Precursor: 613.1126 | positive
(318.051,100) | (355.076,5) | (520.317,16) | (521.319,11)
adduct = [2M+Na]+
formula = C10H12F3N3O2S
instrument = Bruker timsTOF Pro 2
collision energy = 20 eV
ccs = 213.3
